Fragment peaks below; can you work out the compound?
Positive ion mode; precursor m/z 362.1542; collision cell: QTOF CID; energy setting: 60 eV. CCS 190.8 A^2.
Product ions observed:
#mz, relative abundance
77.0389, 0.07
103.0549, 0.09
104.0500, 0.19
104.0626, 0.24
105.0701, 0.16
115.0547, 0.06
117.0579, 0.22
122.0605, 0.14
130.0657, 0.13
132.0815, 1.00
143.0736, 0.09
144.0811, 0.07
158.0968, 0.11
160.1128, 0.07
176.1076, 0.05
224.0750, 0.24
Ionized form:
[M+H]+
Exercise: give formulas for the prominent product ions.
224.0750 C11H14NO2S+, 132.0815 C9H10N+, 130.0657 C9H8N+, 122.0605 C7H8NO+, 117.0579 C8H7N+, 105.0701 C8H9+, 104.0626 C8H8+, 104.0500 C7H6N+
Peak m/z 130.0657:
C9H8N+
Write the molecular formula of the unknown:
C18H23N3O3S
Unsaturation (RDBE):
9
Which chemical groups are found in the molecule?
amide, aniline nitrogen, sulfonamide, benzene ring
Give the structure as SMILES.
Cc1c(C(=O)NC(C)c2ccc(N3CCCS3(=O)=O)cc2)ccn1C
